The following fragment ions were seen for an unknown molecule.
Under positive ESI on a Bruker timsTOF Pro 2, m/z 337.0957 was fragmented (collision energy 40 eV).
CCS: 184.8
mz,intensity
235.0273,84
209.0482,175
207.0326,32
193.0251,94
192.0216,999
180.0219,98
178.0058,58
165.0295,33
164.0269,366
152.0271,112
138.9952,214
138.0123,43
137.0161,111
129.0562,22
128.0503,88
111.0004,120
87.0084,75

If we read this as [M+H]+, the neutral should be 337.0957 - 1.0073 = 336.0884 Da.
Mass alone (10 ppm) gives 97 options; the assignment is C16H17ClN2O4, error +2.2 ppm, RDBE 9.
Fragments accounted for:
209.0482 C10H10ClN2O+, loss of C6H8O3
192.0216 C10H7ClNO+, loss of C6H11NO3
180.0219 C9H7ClNO+, loss of C7H11NO3
164.0269 C9H7ClN+, loss of C7H11NO4
152.0271 C8H7ClN+, loss of C8H11NO4
128.0503 C9H6N+, loss of C7H12ClNO4
111.0004 C6H4Cl+, loss of C10H14N2O4
Verdict: CC(C)C(C(=O)O)C(=O)NCc1cc(-c2ccc(Cl)cc2)no1 (formula C16H17ClN2O4).
Chiral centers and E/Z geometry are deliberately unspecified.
